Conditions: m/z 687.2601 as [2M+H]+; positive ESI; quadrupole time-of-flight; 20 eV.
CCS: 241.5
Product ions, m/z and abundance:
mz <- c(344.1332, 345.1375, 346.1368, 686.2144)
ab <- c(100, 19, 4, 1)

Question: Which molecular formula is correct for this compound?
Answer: C14H16F3N5O2
Question: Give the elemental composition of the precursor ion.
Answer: C28H33F6N10O4+
Question: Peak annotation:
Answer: 344.1332 C14H17F3N5O2+
